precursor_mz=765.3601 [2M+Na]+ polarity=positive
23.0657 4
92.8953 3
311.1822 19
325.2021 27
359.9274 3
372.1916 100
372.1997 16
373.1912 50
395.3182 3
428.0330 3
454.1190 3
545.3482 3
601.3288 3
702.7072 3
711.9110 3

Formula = C20H25N3O4
Rdbe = 10
Instrument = Bruker timsTOF Pro 2
Collision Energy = 20 eV
Ccs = 249.1
